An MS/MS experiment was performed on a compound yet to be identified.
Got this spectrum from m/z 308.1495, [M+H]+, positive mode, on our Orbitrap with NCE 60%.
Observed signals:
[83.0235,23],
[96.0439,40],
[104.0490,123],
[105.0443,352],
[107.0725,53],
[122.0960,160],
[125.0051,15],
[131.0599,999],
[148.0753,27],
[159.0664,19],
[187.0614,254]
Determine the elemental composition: C17H17N5O
Compound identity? N~1~-(3,5-DIMETHYLPHENYL)-2-[3-(2-PYRIDYL)-1H-1,2,4-TRIAZOL-5-YL]ACETAMIDE
Compound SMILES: Cc1cc(C)cc(NC(=O)Cc2nc(-c3ccccn3)n[nH]2)c1
